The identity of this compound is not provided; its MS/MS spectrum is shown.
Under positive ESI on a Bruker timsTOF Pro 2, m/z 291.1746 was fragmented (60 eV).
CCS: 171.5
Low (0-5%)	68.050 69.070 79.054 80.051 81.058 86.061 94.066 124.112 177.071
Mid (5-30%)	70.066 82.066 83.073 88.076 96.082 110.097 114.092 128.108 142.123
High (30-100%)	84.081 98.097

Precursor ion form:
[M+H]+
Q: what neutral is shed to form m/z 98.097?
C7H15NO3S
Determine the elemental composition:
C13H26N2O3S
Calc. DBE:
2
Which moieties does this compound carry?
alcohol; tertiary amine; sulfonamide; piperidine
Give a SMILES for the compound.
O=S(=O)(NC1CCCC1)C1CCCN(CCCO)C1
